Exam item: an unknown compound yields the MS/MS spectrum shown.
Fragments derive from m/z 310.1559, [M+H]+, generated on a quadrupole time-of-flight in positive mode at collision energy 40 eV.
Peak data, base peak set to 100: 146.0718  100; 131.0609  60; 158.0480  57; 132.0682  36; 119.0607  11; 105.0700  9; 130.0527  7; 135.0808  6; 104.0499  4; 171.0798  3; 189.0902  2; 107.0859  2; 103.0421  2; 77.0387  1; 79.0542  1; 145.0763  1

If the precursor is [M+H]+, then M = 310.1559 - 1.0073 = 309.1486 Da.
Formula: C18H19N3O2, +2.9 ppm, RDBE 11 (one of 26 candidates at 10 ppm).
Explained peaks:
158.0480 C9H6N2O+, loss of C9H14NO
146.0718 C8H8N3+, loss of C10H12O2
132.0682 C8H8N2+, loss of C10H12NO2
131.0609 C8H7N2+, loss of C10H13NO2
130.0527 C8H6N2+, loss of C10H14NO2
119.0607 C7H7N2+, loss of C11H13NO2
105.0700 C8H9+, loss of C10H11N3O2
Suggested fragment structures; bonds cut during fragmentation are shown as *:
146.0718 *NCc1nc2ccccc2[nH]1
132.0682 *Cc1nc2ccccc2[nH]1
131.0609 *Cc1nc2ccccc2[nH]1
130.0527 *Cc1nc2ccccc2[nH]1
What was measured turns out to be Cc1cccc(C)c1OCC(=O)NCc1nc2ccccc2[nH]1, i.e. C18H19N3O2.
